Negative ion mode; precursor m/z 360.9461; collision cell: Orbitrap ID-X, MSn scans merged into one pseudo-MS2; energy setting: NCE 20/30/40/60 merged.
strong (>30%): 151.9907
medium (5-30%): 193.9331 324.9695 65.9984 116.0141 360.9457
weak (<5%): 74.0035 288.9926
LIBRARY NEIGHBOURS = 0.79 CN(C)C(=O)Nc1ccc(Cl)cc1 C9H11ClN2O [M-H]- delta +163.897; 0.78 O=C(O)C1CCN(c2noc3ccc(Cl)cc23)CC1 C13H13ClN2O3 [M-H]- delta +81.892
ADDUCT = [M-H]-
FORMULA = C14H10Cl4N2O
FRAGMENTS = 324.9695 C14H8Cl3N2O-; 193.9331 C6H3Cl3N-; 151.9907 C7H3ClNO-; 116.0141 C7H2NO-
NEUTRAL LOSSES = ClH (hydrogen chloride) to 324.9695
SMILES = Clc1ccc(O)c(C(C)=NNc2c(Cl)cc(Cl)cc2Cl)c1
NAME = Mitochondrial Fusion Promoter M1
